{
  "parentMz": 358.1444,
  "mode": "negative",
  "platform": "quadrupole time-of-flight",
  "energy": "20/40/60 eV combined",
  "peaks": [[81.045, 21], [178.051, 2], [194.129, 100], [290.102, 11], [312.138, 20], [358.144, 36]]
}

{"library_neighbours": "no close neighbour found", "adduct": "[M+HCOO]-", "neutral_mass": "313.1460", "formula": "C14H23N3O3S", "fragments": "312.138 C14H22N3O3S-; 194.129 C10H16N3O-; 81.045 C4H5N2-", "smiles": "Cc1c(C(=O)NCC(C)(C)C)cnn1C1CCS(=O)(=O)C1"}
